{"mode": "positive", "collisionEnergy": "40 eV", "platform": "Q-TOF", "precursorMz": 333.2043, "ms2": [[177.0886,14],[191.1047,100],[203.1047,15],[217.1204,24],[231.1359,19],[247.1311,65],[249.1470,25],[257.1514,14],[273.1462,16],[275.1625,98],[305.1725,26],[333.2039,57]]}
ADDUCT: [M+H]+
NEUTRAL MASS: 332.1961
PRECURSOR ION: C16H25N6O2+
NEUTRAL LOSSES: C2H4 (ethylene) to 305.1725
FORMULA: C16H24N6O2
GROUPS: methoxy; morpholine; pyrazole
SMILES: COCCn1c(-c2ccnn2C)nnc1N1CCOC2(CCC2)C1
